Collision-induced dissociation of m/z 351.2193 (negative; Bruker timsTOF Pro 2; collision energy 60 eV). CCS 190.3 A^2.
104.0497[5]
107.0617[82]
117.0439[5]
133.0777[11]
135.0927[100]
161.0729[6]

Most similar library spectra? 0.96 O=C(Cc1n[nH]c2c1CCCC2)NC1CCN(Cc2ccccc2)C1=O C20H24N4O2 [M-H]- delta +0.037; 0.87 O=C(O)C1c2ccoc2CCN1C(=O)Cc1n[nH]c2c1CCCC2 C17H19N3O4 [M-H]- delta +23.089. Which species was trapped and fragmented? [M-H]-. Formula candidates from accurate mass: C13H30ClFN8 (-0.1 ppm), C21H28N4O (+0.8 ppm), C20H33ClN2O (-4.4 ppm), C17H36O5S (-5.0 ppm), C14H25FN10 (+5.1 ppm); 27 CHNOPSFCl formulas within 10 ppm. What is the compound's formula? C21H28N4O. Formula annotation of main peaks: 135.0927 C8H11N2-, 133.0777 C8H9N2-, 107.0617 C6H7N2-. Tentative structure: O=C(Cc1n[nH]c2c1CCCC2)NC1CCCN(Cc2ccccc2)C1.
